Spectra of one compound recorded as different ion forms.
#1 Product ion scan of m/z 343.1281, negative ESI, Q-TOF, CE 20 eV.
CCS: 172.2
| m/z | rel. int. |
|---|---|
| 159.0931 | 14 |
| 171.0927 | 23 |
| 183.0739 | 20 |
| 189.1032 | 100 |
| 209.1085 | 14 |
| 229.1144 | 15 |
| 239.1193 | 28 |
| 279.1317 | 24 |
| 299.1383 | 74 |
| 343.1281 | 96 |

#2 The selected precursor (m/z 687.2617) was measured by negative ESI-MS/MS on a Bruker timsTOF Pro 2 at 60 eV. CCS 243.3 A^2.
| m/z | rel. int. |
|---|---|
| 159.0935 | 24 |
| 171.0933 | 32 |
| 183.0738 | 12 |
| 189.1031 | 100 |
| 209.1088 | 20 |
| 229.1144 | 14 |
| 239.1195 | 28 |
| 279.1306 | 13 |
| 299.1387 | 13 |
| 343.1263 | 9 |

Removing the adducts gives 344.1354 from 343.1281 as [M-H]-; 344.1345 from 687.2617 as [2M-H]-.
Q: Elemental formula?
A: C16H19F3N2O3
Q: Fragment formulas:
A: from the [2M-H]- precursor, 239.1195 C15H15N2O-, 209.1088 C14H13N2-, 189.1031 C11H13N2O-, 183.0738 C9H9F2N2-, 171.0933 C11H11N2-
Q: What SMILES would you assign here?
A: O=C(O)c1cccnc1N1CCC(C(F)(F)F)C2(CCOCC2)C1
